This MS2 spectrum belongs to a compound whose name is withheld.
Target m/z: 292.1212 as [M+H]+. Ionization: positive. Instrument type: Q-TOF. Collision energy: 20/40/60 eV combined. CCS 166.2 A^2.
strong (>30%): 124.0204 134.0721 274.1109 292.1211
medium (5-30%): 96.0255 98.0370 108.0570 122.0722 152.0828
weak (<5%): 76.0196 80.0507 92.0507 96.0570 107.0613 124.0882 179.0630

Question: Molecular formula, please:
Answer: C13H14FN5O2
Question: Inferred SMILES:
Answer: O=C(NCC1CCC(c2ncn[nH]2)O1)c1ccncc1F
